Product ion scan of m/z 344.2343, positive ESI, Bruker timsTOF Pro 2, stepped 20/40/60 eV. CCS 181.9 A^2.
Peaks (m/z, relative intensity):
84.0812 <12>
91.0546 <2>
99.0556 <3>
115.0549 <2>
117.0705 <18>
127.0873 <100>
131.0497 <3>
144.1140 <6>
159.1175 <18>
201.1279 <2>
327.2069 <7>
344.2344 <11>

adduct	[M+H]+
neutral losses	H3N (ammonia) to 327.2069
formula	C20H29N3O2
smiles	CC1(C)CCC(CC(=O)NC2CCN(C(N)=O)CC2)c2ccccc21
name	4-[2-(4,4-dimethyl-1,2,3,4-tetrahydronaphthalen-1-yl)acetamido]piperidine-1-carboxamide
